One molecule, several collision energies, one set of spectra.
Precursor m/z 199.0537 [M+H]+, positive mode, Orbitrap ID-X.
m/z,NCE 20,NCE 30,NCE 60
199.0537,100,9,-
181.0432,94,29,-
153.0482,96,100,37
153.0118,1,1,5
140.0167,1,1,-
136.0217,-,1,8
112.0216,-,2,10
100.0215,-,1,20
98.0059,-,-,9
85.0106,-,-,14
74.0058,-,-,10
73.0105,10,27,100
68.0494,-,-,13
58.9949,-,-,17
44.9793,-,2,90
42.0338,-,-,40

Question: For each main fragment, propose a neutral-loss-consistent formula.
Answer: 181.0432 C8H9N2OS+, 153.0482 C7H9N2S+, 100.0215 C4H6NS+, 42.0338 C2H4N+
Question: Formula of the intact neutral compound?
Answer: C8H10N2O2S
Question: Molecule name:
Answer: 5-(cyclopropylamino)-3-methyl-1,2-thiazole-4-carboxylic acid
Question: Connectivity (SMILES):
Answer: Cc1nsc(NC2CC2)c1C(=O)O
